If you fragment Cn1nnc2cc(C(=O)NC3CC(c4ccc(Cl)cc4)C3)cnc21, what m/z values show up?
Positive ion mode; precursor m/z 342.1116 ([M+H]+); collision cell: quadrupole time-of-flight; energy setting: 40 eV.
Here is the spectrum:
78.034 ... 4 [C5H4N+]; 105.046 ... 11; 106.030 ... 5; 130.078 ... 5 [C10H10+]; 133.041 ... 68; 134.059 ... 27; 148.075 ... 7; 161.049 ... 49; 163.063 ... 9; 176.094 ... 3 [C8H10N5+]; 177.078 ... 5; 178.073 ... 10; 189.065 ... 18 [C8H7N5O+]; 204.089 ... 100 [C9H10N5O+]; 342.112 ... 10 [C17H17ClN5O+]
